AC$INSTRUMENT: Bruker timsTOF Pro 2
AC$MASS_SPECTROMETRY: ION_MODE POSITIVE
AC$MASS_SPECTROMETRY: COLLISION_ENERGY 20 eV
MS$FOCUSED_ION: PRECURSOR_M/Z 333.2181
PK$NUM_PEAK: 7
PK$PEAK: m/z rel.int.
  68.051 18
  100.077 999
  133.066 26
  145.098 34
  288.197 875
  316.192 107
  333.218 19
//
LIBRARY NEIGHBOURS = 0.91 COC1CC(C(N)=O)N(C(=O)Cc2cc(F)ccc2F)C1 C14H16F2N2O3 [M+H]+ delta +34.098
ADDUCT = [M+H]+
FORMULA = C19H28N2O3
PRECURSOR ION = C19H29N2O3+
FRAGMENTS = 316.192 C19H26NO3+, 288.197 C18H26NO2+, 145.098 C6H13N2O2+, 100.077 C5H10NO+
SMILES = COC1CC(C(N)=O)N(C(=O)CCc2ccc(C(C)(C)C)cc2)C1
